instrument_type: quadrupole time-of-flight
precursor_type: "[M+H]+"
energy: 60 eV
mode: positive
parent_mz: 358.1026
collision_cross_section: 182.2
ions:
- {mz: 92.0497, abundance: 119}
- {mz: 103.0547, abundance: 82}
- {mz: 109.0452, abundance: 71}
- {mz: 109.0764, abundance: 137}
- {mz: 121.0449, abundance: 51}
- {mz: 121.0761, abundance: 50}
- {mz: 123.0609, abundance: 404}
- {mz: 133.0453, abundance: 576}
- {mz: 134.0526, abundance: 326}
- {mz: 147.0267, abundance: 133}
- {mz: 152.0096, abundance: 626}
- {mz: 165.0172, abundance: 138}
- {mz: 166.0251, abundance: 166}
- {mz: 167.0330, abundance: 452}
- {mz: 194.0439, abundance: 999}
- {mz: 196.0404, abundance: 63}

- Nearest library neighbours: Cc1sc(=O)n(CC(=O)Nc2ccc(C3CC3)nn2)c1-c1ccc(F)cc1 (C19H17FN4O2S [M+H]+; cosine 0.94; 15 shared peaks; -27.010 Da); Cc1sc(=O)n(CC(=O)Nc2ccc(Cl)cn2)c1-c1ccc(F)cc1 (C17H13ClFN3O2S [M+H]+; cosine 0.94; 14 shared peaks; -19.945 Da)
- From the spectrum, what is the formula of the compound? C18H16FN3O2S
- Precursor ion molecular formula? C18H17FN3O2S+
- Note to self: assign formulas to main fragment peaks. 194.0439 C10H9FNS+, 121.0761 C7H9N2+, 109.0764 C6H9N2+, 109.0452 C7H6F+, 92.0497 C6H6N+
- Proposed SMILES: Cc1cccnc1NC(=O)Cn1c(-c2ccc(F)cc2)c(C)sc1=O
- What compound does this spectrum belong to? 2-[4-(4-fluorophenyl)-5-methyl-2-oxo-2,3-dihydro-1,3-thiazol-3-yl]-N-(3-methylpyridin-2-yl)acetamide
